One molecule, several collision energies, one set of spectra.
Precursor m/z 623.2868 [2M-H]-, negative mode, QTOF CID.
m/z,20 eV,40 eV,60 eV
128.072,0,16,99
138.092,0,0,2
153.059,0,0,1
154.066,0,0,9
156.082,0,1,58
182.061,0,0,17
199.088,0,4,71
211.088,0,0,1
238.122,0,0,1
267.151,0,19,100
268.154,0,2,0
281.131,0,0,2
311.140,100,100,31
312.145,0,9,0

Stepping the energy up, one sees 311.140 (C18H19N2O3-) lose its lead to 267.151 (C17H19N2O-).
Main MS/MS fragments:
311.140 C18H19N2O3-; 267.151 C17H19N2O-; 199.088 C12H11N2O-; 182.061 C12H8NO-; 156.082 C11H10N-; 128.072 C6H10NO2-
What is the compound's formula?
C18H20N2O3
Structural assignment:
CC1CN(C(=O)CCc2ccnc3ccccc23)CC1C(=O)O
